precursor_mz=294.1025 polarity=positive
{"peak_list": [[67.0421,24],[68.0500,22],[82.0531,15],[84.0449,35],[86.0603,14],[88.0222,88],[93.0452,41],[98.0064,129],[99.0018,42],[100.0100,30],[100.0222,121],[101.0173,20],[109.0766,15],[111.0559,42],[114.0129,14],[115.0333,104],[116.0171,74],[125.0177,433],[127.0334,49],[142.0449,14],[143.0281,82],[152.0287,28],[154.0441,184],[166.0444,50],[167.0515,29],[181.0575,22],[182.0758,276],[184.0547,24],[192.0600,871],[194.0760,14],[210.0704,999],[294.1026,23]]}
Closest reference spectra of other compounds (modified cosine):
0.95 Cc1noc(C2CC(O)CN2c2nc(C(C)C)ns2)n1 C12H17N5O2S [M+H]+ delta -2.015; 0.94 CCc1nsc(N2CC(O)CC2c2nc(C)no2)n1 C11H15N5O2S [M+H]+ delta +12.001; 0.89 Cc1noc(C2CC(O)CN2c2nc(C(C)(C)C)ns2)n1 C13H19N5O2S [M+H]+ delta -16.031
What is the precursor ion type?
[M+H]+
Formula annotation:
C12H15N5O2S
Name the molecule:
(3R,5R)-1-(3-cyclopropyl-1,2,4-thiadiazol-5-yl)-5-(3-methyl-1,2,4-oxadiazol-5-yl)pyrrolidin-3-ol
Propose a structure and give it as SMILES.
Cc1noc(C2CC(O)CN2c2nc(C3CC3)ns2)n1
MS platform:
Bruker timsTOF Pro 2
CE:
40 eV
CCS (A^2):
165.0
